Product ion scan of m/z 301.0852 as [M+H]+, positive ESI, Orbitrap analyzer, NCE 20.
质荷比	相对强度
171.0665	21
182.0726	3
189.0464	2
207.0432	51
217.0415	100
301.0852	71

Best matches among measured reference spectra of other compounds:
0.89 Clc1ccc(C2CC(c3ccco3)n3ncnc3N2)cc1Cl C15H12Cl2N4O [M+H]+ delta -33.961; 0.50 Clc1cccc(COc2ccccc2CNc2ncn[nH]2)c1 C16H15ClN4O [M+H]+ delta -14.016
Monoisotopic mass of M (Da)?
300.0778
Possible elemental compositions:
C15H13ClN4O (+0.4 ppm), C13H9FN6O2 (+2.7 ppm), C11H14FN4O3P (-2.8 ppm), C13H12N6OS (-4.7 ppm); 27 CHNOPSFCl formulas within 5 ppm
MolecularFormula:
C15H13ClN4O
Fragmentation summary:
217.0415 C13H10ClO+, 207.0432 C9H8ClN4+, 171.0665 C9H7N4+
Neutral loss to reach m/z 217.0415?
C2H4N4
Can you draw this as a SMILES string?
Clc1ccccc1C1CC(c2ccco2)n2ncnc2N1
